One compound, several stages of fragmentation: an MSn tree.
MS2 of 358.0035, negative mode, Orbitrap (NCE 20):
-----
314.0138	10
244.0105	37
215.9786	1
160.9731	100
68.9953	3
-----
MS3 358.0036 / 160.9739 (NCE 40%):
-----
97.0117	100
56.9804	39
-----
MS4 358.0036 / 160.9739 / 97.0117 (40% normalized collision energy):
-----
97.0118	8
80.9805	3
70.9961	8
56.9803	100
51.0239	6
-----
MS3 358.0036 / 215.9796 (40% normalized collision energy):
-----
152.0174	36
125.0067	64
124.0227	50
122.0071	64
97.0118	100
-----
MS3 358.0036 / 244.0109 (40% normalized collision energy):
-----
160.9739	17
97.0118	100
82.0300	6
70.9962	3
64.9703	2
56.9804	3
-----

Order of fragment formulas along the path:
C11H11F3NO5S2-, minus C6H6F3NO3 gives C5H5O2S2-, minus O2S gives C5H5S-
C11H11F3NO5S2-, minus C4H5F3O2 gives C7H6NO3S2-
C11H11F3NO5S2-, minus C2HF3O2 gives C9H10NO3S2-
1. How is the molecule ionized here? [M-H]-
2. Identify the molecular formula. C11H12F3NO5S2
3. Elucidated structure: C1CC(O)(C(F)(F)F)CN1S(=O)(=O)c1c(C)csc1C(=O)O
